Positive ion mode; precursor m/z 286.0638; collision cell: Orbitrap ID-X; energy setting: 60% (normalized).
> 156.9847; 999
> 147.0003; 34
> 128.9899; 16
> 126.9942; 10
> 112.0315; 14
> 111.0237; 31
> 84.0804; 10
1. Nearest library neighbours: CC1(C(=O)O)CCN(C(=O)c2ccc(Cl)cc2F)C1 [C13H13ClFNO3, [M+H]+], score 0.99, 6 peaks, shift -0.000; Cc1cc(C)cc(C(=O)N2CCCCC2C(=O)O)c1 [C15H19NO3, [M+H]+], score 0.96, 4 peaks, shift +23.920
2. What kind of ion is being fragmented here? [M+H]+
3. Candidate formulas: C11H15ClF3NS (-0.2 ppm), C13H13ClFNO3 (-1.0 ppm), C7H14ClFN5O2P (+2.7 ppm), C14H8F5N (-4.1 ppm), C10H14ClF2NO4 (-5.0 ppm); 20 CHNOPSFCl formulas within 5 ppm
4. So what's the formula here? C13H13ClFNO3
5. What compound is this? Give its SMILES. O=C(O)C1CCCN(C(=O)c2cc(Cl)ccc2F)C1
